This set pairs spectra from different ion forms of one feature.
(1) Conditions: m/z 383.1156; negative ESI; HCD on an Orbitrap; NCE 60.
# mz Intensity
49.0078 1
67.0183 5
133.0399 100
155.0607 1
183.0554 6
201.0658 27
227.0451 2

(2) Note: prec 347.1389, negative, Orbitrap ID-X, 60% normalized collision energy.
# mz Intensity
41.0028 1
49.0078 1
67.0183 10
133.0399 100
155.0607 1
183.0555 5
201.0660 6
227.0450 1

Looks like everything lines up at 348.1462 from 383.1156 as [M+Cl]-; 348.1462 from 347.1389 as [M-H]- neutral.
1. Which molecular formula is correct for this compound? C21H20N2O3
2. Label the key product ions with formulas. from the [M+Cl]- precursor, 201.0658 C11H9N2O2-; 183.0554 C11H7N2O-; 133.0399 C7H5N2O-; 67.0183 C4H3O-
3. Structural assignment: CCC(C(=O)Nc1ccccc1NC(=O)c1ccco1)c1ccccc1
4. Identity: N-{2-[(2-phenylbutanoyl)amino]phenyl}-2-furamide
